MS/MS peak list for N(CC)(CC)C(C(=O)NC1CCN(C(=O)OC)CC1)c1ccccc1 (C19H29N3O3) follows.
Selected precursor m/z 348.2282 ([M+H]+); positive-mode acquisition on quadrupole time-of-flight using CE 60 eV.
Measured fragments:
strong (>30%): 162.128 [C11H16N+] 134.097 [C9H12N+] 91.054 [C7H7+] 106.065 [C7H8N+] 79.054 [C6H7+]
medium (5-30%): 70.065 [C4H8N+] 82.065 [C5H8N+] 142.087 [C7H12NO2+] 140.071 [C7H10NO2+] 146.097 [C10H12N+] 80.050 [C5H6N+] 77.039 [C6H5+]
